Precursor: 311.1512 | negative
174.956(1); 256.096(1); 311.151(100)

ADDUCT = [M-H]-
NEUTRAL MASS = 312.1586
FORMULA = C17H20N4O2
SMILES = CN(C)C(=O)c1ccc(C(=O)Nc2cnn(CC3CC3)c2)cc1
INSTRUMENT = Orbitrap ID-X
COLLISION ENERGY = NCE 20%
